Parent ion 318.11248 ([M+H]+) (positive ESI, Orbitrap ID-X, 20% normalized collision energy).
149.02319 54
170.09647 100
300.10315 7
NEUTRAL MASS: 317.1052
CANDIDATE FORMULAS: C20H15NO3 (0.0 ppm), C13H21ClN3O2P (-2.5 ppm), C11H21ClFNO6 (+3.3 ppm), C8H18F2N5O4P (-3.9 ppm); 29 CHNOPSFCl formulas within 5 ppm
FORMULA: C20H15NO3
FRAGMENTS: 300.10315 C20H14NO2+, 170.09647 C12H12N+, 149.02319 C8H5O3+
CLASS: Benzene and substituted derivatives / Anilides
GROUPS: carboxylic acid, amide, benzene ring
SMILES: O=C(O)c1ccccc1C(=O)Nc1ccc(-c2ccccc2)cc1
NAME: Kartogenin
